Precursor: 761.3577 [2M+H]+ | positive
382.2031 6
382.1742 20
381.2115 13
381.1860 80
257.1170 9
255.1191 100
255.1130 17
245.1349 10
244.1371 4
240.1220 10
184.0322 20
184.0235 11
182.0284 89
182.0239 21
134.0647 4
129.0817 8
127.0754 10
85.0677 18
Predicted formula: C19H28N2O4S
Main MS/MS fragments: 127.0754 C7H11O2+
Present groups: amide, sulfonamide, benzene ring
Which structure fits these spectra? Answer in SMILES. CCN(CC)S(=O)(=O)c1ccc2c(c1)CCN2C(=O)CC1CCCCO1
Which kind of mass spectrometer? Bruker timsTOF Pro 2
Which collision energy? 60 eV
Collision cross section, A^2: 211.7
